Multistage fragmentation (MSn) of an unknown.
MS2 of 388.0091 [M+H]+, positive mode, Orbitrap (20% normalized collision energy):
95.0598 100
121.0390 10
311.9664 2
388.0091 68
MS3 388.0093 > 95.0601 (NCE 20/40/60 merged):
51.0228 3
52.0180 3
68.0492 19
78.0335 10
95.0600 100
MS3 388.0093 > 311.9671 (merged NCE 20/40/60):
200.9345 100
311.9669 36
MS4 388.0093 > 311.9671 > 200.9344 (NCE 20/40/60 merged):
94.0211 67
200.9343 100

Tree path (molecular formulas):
C17H12BrFN3O2+ -(C12H5BrFNO2)-> C5H7N2+
FORMULA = C17H11BrFN3O2
SMILES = O=C(Nc1cccnc1)c1cc(C(=O)c2c(F)cccc2Br)c[nH]1
NAME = ERK5-IN-2
